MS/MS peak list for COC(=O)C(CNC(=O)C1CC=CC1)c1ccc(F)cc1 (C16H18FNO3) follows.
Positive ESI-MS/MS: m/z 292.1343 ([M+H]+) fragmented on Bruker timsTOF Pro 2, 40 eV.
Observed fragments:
[65.040, 62];
[67.055, 523] [C5H7+];
[91.055, 33] [C7H7+];
[95.050, 103] [C6H7O+];
[101.039, 42];
[109.045, 76] [C7H6F+];
[118.065, 150] [C8H8N+];
[121.045, 352] [C8H6F+];
[138.072, 1000] [C8H9FN+];
[139.056, 362] [C8H8FO+];
[153.072, 23] [C9H10FO+];
[166.067, 133] [C9H9FNO+]
